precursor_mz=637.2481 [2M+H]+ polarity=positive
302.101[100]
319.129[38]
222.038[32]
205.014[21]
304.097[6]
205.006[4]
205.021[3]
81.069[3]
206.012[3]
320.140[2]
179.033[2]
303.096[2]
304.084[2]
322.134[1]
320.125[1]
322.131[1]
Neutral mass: 318.1202
Molecular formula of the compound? C17H19FN2OS
Peak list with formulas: 302.101 C17H17FNOS+, 222.038 C11H9FNOS+
Functional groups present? amide; primary amine; benzene ring; thiophene; aryl fluoride
SMILES: NC1CCC(NC(=O)c2cc(-c3ccc(F)cc3)cs2)CC1
Name: N-(4-aminocyclohexyl)-4-(4-fluorophenyl)thiophene-2-carboxamide
Instrument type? Bruker timsTOF Pro 2
Energy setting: 20/40/60 eV combined
CCS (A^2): 276.9
